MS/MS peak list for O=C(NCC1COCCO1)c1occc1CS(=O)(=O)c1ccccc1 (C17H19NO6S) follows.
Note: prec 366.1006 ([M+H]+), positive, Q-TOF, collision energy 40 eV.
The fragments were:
(81.0338, 0.11) <C5H5O+>;
(95.0491, 0.03);
(97.0108, 0.09) <C5H5S+>;
(99.0445, 0.54) <C5H7O2+>;
(101.0600, 0.11) <C5H9O2+>;
(109.0287, 1.00) <C6H5O2+>;
(120.0451, 0.04) <C7H6NO+>;
(122.0602, 0.04) <C7H8NO+>;
(124.0394, 0.08) <C6H6NO2+>;
(125.0060, 0.59) <C6H5OS+>;
(129.0704, 0.12);
(136.0400, 0.48) <C7H6NO2+>;
(138.0552, 0.13) <C7H8NO2+>;
(150.0553, 0.07) <C8H8NO2+>;
(151.0625, 0.04) <C8H9NO2+>;
(157.0657, 0.35);
(162.0552, 0.06) <C9H8NO2+>;
(185.0605, 0.32);
(224.0929, 0.75) <C11H14NO4+>;
(249.0223, 0.08) <C12H9O4S+>
